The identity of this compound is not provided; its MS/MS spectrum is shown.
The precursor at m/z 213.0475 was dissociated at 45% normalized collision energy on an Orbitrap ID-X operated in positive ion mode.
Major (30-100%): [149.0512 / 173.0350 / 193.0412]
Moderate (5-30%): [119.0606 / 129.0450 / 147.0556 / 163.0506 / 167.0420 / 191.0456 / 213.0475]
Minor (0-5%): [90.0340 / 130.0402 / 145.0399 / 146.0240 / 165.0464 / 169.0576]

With [M+H]+ as the ion type, we get M = 213.0475 - 1.0073 = 212.0402.
Candidates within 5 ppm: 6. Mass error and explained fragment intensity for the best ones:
C10H10FO2P -0.1 ppm, 4%
C11H10ClFO -0.9 ppm, 0%
C9H6F2N2O2 +2.3 ppm, 77%
C12H8N2S -2.8 ppm, 11%
C14H9Cl +4.5 ppm, 0%
m/z 193.0412 cannot arise from C12H8N2S, but from C9H6F2N2O2 it is readily C9H6FN2O2+.
Chosen: C9H6F2N2O2. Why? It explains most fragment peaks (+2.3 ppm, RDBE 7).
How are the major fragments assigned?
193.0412 C9H6FN2O2+, loss of hydrogen fluoride (FH)
173.0350 C9H5N2O2+, loss of F2H2
163.0506 C8H7N2O2+, loss of CF2
149.0512 C8H6FN2+, loss of CHFO2
129.0450 C8H5N2+, loss of CH2F2O2
Structural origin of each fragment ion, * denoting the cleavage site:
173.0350 *C(*)c1nc2ccc(C(=O)O)cc2[nH]1
163.0506 *c1nc2ccc(C(=O)O)cc2[nH]1
Pretty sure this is O=C(O)c1ccc2nc(C(F)F)[nH]c2c1 - formula checks out as C9H6F2N2O2.
